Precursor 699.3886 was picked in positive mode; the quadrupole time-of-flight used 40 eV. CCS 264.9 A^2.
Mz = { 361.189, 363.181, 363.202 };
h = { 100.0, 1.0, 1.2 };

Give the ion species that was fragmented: [2M+Na]+. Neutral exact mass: 338.1994. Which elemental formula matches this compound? C21H26N2O2.
